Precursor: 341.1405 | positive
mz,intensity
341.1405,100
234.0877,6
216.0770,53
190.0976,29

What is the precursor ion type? [M+H]+. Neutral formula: C18H17FN4O2. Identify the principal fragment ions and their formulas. 216.0770 C11H10N3O2+; 190.0976 C10H12N3O+. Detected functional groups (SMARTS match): urea, benzene ring, pyridine, pyrimidine, aryl fluoride. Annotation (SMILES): Cc1ccn2c(=O)c(NC(=O)Nc3ccc(C)c(F)c3)c(C)nc2c1. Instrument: Orbitrap ID-X. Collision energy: NCE 20.
